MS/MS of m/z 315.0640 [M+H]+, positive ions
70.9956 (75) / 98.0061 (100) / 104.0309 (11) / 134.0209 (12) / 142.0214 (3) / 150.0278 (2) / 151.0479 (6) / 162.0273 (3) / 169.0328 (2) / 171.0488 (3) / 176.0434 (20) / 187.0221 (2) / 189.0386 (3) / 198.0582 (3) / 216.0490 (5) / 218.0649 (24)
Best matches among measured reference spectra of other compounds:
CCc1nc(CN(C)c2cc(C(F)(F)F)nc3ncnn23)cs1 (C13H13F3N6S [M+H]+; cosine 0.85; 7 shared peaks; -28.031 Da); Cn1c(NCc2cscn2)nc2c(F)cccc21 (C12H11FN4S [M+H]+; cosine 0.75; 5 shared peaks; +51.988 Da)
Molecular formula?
C11H9F3N6S
What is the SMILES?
CN(Cc1cscn1)c1cc(C(F)(F)F)nc2ncnn12
Which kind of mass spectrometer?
Bruker timsTOF Pro 2
CE:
60 eV
CCS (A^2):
162.5
